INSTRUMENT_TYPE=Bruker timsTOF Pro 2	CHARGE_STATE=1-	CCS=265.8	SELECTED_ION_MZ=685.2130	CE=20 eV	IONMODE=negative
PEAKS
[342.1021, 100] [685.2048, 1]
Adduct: [2M-H]-
Formula: C16H17N5O2S
